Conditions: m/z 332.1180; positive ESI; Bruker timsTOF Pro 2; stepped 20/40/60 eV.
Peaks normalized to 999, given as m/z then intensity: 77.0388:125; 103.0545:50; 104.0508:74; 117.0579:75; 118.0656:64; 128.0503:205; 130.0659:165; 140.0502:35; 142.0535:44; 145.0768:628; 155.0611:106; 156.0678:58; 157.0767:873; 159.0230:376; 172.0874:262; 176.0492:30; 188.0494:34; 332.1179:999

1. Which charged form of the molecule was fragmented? [M+H]+
2. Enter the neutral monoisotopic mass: 331.1103
3. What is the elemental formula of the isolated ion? C15H18N5O2S+
4. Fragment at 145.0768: C9H9N2+
5. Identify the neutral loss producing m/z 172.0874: C5H8N2O2S
6. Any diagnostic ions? 77.0388 = phenyl
7. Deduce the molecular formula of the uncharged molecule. C15H17N5O2S
8. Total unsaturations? 10
9. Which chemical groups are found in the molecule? sulfonamide; benzene ring; pyrazole
10. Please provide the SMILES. S(=O)(=O)(NCc1cnn(-c2ccccc2)c1)c1c(C)n[nH]c1C
